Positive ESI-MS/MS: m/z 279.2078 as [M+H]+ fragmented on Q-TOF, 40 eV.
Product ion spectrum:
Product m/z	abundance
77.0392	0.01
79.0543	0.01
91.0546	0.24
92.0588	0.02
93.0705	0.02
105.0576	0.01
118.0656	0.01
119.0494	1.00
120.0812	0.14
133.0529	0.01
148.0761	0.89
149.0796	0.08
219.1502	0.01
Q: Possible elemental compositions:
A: C13H27FN2O3 (-0.2 ppm), C9H26N8S (+1.5 ppm), C16H26N2O2 (+3.9 ppm), C11H27ClN6 (+7.0 ppm); 9 CHNOPSFCl formulas within 10 ppm
Q: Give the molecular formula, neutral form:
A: C16H26N2O2
Q: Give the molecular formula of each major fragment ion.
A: 148.0761 C9H10NO+; 120.0812 C8H10N+; 119.0494 C8H7O+; 91.0546 C7H7+
Q: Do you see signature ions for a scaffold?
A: 91.0546 = benzyl/tropylium
Q: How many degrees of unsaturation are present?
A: 5
Q: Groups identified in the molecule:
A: amide, alcohol, tertiary amine, benzene ring
Q: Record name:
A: 3-{[(2-hydroxy-2-methylpropyl)(propan-2-yl)amino]methyl}-N-methylbenzamide
Q: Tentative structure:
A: CNC(=O)c1cccc(CN(CC(C)(C)O)C(C)C)c1
